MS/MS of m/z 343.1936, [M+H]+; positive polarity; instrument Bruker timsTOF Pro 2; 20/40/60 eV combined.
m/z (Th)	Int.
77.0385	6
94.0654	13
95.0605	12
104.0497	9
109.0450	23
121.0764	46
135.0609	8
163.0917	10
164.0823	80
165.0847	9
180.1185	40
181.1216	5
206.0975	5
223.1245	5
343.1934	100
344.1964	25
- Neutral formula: C19H23FN4O
- Structure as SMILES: O=C(NC1CCc2[nH]cnc2C1)N1CCC(Cc2ccc(F)cc2)C1
